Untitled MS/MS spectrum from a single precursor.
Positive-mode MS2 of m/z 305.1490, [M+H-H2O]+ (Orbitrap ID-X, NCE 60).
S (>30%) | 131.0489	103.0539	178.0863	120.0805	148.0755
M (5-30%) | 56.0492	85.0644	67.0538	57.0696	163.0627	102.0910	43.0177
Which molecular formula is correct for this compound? C16H22N2O5. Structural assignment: CC(O)(CNC(=O)NC1CCOCC1)c1ccc2c(c1)OCO2.
